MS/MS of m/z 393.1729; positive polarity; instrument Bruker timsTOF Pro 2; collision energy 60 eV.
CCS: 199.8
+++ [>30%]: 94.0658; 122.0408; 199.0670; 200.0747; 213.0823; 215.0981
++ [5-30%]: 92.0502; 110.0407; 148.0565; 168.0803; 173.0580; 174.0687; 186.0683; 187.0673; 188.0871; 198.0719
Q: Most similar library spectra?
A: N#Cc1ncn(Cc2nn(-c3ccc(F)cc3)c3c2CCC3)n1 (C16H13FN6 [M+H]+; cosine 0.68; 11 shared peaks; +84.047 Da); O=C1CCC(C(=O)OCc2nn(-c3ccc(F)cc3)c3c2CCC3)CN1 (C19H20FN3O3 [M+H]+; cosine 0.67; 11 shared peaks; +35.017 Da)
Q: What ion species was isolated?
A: [M+H]+
Q: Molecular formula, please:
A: C22H21FN4O2
Q: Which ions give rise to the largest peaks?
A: 215.0981 C13H12FN2+, 213.0823 C13H10FN2+, 200.0747 C12H9FN2+, 199.0670 C12H8FN2+, 187.0673 C11H8FN2+
Q: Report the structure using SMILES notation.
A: c1ccc(F)c(-n2ncc3c2CCCC3NC(=O)c2cccc(NC(C)=O)c2)c1
